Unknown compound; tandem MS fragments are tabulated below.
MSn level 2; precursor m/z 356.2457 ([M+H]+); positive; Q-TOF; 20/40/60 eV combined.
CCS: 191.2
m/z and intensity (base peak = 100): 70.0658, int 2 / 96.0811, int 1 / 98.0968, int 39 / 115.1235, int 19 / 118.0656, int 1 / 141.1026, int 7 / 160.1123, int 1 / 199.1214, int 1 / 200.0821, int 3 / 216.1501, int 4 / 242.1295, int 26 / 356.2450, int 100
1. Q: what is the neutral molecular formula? C20H29N5O
2. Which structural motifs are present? tertiary amine, urea, benzene ring, piperidine, pyrazole
3. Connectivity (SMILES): Cc1ccccc1-n1ncc(NC(=O)NC2CCN(C)CC2)c1C(C)C
